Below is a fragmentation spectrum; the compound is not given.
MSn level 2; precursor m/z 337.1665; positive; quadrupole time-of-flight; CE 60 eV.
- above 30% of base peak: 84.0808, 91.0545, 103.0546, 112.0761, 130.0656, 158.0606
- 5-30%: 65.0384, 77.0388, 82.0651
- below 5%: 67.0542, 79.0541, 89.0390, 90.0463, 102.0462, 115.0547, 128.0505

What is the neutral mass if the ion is [M+H]+? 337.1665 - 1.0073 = 336.1592 Da.
Taking C19H20N4O2 from the 44 candidates at 10 ppm (+1.8 ppm error, RDBE 12).
Which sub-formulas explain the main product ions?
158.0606 C10H8NO+, loss of C9H13N3O
130.0656 C9H8N+, loss of C10H13N3O2
112.0761 C6H10NO+, loss of C13H11N3O
91.0545 C7H7+, loss of C12H14N4O2
84.0808 C5H10N+, loss of C14H11N3O2
82.0651 C5H8N+, loss of C14H13N3O2
77.0388 C6H5+, loss of C13H16N4O2; phenyl
Give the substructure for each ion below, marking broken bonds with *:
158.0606 *c1cc(-c2ccc(C)cc2)no1
112.0761 *CC1CCCN1C(*)=O
91.0545 *c1ccc(C)cc1
84.0808 *CC1CCCN1*
Pretty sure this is Cc1ccc(-c2cc(C(=O)N3CCCC3Cn3cccn3)on2)cc1 - formula checks out as C19H20N4O2.
